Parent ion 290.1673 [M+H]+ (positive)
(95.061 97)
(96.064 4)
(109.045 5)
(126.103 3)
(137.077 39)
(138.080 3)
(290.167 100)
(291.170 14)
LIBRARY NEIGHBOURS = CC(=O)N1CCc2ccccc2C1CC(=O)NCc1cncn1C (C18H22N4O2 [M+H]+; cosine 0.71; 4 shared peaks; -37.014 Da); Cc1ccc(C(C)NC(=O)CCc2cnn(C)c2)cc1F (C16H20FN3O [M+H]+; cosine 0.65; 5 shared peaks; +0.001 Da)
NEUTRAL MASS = 289.1590
FORMULA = C16H20FN3O
FRAGMENTS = 137.077 C9H10F+; 109.045 C7H6F+; 95.061 C5H7N2+
DIAGNOSTIC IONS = 109.045 = fluorobenzyl
NAME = 2-(2-fluorophenyl)-N,2-dimethyl-N-[(1-methyl-1H-imidazol-2-yl)methyl]propanamide
SMILES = CN(Cc1nccn1C)C(=O)C(C)(C)c1ccccc1F
INSTRUMENT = Bruker timsTOF Pro 2
COLLISION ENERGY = 20 eV
